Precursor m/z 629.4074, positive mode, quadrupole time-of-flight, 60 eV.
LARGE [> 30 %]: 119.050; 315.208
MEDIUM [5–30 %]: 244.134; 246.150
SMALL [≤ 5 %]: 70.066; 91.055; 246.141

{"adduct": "[2M+H]+", "formula": "C19H26N2O2", "precursor_ion": "C38H53N4O4+", "groups": "amide, tertiary amine, benzene ring, pyrrolidine", "smiles": "O=C(c1cccc(CN2CCCC2)c1)N1CCC2(CCOC2)C1"}
